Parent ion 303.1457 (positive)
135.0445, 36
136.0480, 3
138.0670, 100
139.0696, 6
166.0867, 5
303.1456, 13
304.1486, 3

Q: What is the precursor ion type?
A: [M+H]+
Q: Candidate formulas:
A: C14H26Cl2F2 (+1.5 ppm), C15H18N4O3 (+1.8 ppm), C11H23FO8 (+2.4 ppm), C14H23ClN2O3 (-4.3 ppm), C14H22O7 (+6.2 ppm); 33 CHNOPSFCl formulas within 10 ppm
Q: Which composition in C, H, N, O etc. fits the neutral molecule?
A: C15H18N4O3
Q: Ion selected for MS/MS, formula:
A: C15H19N4O3+
Q: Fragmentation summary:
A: 166.0867 C9H12NO2+; 138.0670 C6H8N3O+; 135.0445 C8H7O2+
Q: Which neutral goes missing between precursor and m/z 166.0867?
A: C6H7N3O
Q: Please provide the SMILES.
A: Cc1cc(NC(=O)N(C)Cc2ccc3c(c2)OCO3)n(C)n1
Q: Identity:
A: 3-[(1,3-dioxaindan-5-yl)methyl]-1-(1,3-dimethyl-1H-pyrazol-5-yl)-3-methylurea
Q: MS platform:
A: Bruker timsTOF Pro 2
Q: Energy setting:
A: 20 eV
Q: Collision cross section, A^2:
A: 171.3
